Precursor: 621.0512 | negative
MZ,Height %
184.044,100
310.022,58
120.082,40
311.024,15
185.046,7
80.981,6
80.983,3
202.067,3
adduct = [2M-H]-
formula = C13H13NO4S2
smiles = Cc1ccc(NS(=O)(=O)c2cc(C(=O)O)cs2)cc1C
instrument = Bruker timsTOF Pro 2
collision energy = 40 eV
ccs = 229.6
